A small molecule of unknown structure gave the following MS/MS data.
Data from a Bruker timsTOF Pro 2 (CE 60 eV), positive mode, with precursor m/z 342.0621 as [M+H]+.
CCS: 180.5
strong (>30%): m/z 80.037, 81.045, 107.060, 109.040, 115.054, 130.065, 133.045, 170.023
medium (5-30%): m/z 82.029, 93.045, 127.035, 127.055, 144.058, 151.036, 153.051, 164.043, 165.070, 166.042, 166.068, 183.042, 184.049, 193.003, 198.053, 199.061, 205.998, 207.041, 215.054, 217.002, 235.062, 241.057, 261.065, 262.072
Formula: C15H11ClF3N3O
Smiles: O=C(NC1(c2cc(C(F)(F)F)ccc2Cl)CC1)c1ccnnc1
